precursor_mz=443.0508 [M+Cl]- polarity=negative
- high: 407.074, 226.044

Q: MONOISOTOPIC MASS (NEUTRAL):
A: 408.0812
Q: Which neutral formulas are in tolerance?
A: C21H17ClN4OS (+0.6 ppm), C17H16N2O10 (+2.2 ppm), C16H21ClO10 (-2.3 ppm), C17H15F2N4O4P (+3.7 ppm); 122 CHNOPSFCl formulas within 5 ppm
Q: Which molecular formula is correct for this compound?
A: C21H17ClN4OS
Q: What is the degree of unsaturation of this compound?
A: 15
Q: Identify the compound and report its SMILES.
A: Clc1ccc(CCNC(=O)c2sc3nc(-c4ccncc4)ccc3c2N)cc1
Q: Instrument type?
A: Orbitrap ID-X
Q: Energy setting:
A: merged NCE 15/20/60
